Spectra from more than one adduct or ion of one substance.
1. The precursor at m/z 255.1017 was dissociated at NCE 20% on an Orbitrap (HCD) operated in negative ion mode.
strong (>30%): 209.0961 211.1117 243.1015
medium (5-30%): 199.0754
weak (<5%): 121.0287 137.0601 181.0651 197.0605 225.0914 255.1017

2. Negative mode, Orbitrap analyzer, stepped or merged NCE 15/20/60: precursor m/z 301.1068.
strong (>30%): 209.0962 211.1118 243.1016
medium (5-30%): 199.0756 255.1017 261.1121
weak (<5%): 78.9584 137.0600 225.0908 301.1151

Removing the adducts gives 256.1090 from 255.1017 as [M-H]-; 256.1086 from 301.1068 as [M+HCOO]-.
Anyone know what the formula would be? C16H16O3. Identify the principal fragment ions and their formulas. from the [M-H]- precursor, 243.1015 C15H15O3-; 211.1117 C15H15O-; 209.0961 C15H13O-; 181.0651 C13H9O-; 137.0601 C8H9O2-. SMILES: CC(C(=O)O)c1cccc(C(O)c2ccccc2)c1.
